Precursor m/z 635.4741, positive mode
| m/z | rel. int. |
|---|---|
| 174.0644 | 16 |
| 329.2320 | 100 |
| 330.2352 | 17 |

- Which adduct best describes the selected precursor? [2M+Na]+
- Formula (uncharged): C17H30N4O
- Putative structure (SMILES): CCC1(CC)CCCN(C(=O)Nc2ccn(C(C)C)n2)CC1
- Which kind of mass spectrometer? Bruker timsTOF Pro 2
- Energy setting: 60 eV
- Collision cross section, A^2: 262.0
